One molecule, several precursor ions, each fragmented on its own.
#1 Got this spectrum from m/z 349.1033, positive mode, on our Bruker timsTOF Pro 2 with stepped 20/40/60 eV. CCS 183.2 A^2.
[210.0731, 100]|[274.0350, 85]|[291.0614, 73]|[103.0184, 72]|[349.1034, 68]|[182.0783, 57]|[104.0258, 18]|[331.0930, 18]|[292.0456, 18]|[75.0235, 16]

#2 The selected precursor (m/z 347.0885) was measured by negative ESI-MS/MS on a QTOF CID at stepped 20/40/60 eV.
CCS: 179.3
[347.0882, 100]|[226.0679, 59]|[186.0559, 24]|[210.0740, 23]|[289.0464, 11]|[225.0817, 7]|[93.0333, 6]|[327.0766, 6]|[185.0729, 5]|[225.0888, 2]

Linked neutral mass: 348.0960 from 349.1033 as [M+H]+; 348.0958 from 347.0885 as [M-H]-
formula	C14H18F2N2O4S
fragments	from the [M+H]+ precursor, 291.0614 C11H13F2N2O3S+; 274.0350 C11H10F2NO3S+; 210.0731 C11H10F2NO+; 182.0783 C10H10F2N+; 104.0258 C7H4O+
smiles	CC(CO)NS(=O)(=O)c1ccc(C(=O)N2CC(F)C(F)C2)cc1
